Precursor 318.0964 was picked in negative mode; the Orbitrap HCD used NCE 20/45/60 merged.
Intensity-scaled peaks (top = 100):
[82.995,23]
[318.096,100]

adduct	[M-H]-
neutral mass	319.1042
formula	C17H18FNO2S
precursor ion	C17H17FNO2S-
smiles	O=C(NCC1(c2ccc(F)cc2)CCOCC1)c1ccsc1
